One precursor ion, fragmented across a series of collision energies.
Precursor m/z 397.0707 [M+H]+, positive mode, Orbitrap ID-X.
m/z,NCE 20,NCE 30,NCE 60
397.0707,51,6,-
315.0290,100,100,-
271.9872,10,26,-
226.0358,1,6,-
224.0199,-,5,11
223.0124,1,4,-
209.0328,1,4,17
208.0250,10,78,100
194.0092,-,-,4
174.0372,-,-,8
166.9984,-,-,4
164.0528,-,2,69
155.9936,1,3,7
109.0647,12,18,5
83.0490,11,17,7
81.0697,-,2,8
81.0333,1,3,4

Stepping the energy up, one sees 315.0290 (C12H15N2O2S3+) lose its lead to 208.0250 (C10H10NS2+).
Fragments	315.0290 C12H15N2O2S3+, 271.9872 C10H10NO2S3+, 224.0199 C10H10NOS2+, 209.0328 C10H11NS2+, 208.0250 C10H10NS2+, 109.0647 C7H9O+, 83.0490 C5H7O+
Formula	C17H20N2O3S3
Smiles	s1c(-c2nc(C)c(C)s2)cc(S(=O)(=O)NC(C)Cc2ccco2)c1C
Name	5-(4,5-dimethyl-1,3-thiazol-2-yl)-N-[1-(furan-2-yl)propan-2-yl]-2-methylthiophene-3-sulfonamide
